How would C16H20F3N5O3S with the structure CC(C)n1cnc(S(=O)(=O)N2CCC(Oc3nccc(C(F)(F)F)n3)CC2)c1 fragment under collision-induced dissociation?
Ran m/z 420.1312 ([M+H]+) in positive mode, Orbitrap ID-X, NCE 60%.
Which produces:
191.0483, int 100; 149.0014, int 24; 160.0173, int 20 C4H6N3O2S+; 202.0643, int 20 C7H12N3O2S+; 70.0649, int 12 C4H8N+;
67.0540, int 11 C5H7+; 82.0649, int 6 C5H8N+; 83.0727, int 6 C5H9N+; 148.0174, int 3; 131.0854, int 3;
141.0479, int 3
